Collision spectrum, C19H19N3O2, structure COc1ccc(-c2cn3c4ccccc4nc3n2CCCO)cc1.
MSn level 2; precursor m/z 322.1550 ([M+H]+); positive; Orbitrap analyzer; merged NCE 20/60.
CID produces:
220.0869:38[C14H10N3+] 221.0947:103[C14H11N3+] 233.0947:24 248.0817:172[C15H10N3O+] 249.0896:189 263.1051:113 264.1131:153[C16H14N3O+] 322.1548:999[C19H20N3O2+]
